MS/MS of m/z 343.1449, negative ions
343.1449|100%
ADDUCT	[M-H]-
NEUTRAL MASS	344.1525
CANDIDATE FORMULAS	C12H18F2N8O2 (+0.3 ppm), C22H20N2O2 (-0.9 ppm), C11H22F2N4O6 (+4.2 ppm), C13H28O8S (+4.9 ppm); 32 CHNOPSFCl formulas within 5 ppm
FORMULA	C22H20N2O2
SMILES	Cc1ccccc1C(=O)Nc1ccccc1NC(=O)c1ccccc1C
NAME	2-methyl-N-{2-[(2-methylbenzoyl)amino]phenyl}benzamide
INSTRUMENT	Orbitrap ID-X
COLLISION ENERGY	NCE 20
